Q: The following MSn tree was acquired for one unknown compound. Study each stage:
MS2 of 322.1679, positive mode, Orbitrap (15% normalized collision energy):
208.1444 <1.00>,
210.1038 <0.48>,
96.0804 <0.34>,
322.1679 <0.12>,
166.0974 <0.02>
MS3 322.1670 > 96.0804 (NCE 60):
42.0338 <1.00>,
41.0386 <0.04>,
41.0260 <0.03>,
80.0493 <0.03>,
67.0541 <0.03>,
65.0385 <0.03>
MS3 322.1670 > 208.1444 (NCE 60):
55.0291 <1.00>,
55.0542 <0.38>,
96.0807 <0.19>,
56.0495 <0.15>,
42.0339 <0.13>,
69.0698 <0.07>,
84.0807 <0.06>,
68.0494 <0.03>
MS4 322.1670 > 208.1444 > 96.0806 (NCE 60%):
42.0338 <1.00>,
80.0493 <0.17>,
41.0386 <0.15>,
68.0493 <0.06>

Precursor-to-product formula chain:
C15H21FN5O2+ -(C9H11FN4O2)-> C6H10N+
C15H21FN5O2+ -(C4H3FN2O)-> C11H18N3O+ -(C5H8N2O)-> C6H10N+
1. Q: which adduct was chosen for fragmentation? [M+H]+
2. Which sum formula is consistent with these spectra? C15H20FN5O2
3. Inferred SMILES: CC(C)c1noc(CN2CCC(Oc3ncc(F)cn3)CC2)n1
